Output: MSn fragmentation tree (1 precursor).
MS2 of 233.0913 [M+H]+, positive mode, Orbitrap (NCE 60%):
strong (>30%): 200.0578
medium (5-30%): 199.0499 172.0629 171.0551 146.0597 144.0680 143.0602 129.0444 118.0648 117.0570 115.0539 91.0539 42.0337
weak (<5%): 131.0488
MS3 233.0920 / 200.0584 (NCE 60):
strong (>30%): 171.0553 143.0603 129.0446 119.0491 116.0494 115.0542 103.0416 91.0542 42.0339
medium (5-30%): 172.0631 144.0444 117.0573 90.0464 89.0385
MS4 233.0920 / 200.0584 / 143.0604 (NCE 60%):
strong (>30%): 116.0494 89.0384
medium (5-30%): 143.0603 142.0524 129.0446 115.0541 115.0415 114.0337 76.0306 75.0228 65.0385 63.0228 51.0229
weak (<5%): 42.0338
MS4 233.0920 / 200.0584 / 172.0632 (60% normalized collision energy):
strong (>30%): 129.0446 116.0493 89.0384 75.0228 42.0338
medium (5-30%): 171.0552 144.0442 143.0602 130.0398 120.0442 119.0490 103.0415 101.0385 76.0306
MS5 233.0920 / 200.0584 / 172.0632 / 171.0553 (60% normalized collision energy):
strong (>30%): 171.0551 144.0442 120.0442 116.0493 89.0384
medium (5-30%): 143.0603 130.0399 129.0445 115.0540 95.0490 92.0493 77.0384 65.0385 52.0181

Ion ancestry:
C12H13N2O3+, minus CH5O gives C11H8N2O2+, minus C2HO2 gives C9H7N2+
C12H13N2O3+, minus CH5O gives C11H8N2O2+, minus CO gives C10H8N2O+, minus H gives C10H7N2O+
Question: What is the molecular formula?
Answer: C12H12N2O3
Question: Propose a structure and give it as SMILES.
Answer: n1(C)cc(C(=O)O)c(-c2ccccc2OC)n1
